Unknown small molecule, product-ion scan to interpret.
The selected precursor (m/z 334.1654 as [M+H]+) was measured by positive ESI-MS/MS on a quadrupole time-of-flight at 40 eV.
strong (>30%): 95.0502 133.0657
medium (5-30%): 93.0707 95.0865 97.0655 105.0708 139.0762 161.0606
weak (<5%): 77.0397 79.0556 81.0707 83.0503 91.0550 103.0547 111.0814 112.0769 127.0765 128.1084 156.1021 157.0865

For [M+H]+ the neutral molecule weighs 334.1654 - 1.0073 = 333.1581.
formula_candidates=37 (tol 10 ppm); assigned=C18H23NO5; error=+1.5 ppm; rdbe=8
Explained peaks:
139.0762 C8H11O2+, loss of C10H13NO3
133.0657 C9H9O+, loss of C9H15NO4
105.0708 C8H9+, loss of C10H15NO5
97.0655 C6H9O+, loss of C12H15NO4
95.0502 C6H7O+, loss of C12H17NO4
Assign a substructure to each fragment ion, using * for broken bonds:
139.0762 *CC(C(*)=O)C1CCOCC1
133.0657 *C1COc2ccccc2C1
97.0655 *C(*)C1CCOCC1
Compound: O=C(NCC(C(=O)O)C1CCOCC1)C1COc2ccccc2C1; Formula: C18H23NO5
Closely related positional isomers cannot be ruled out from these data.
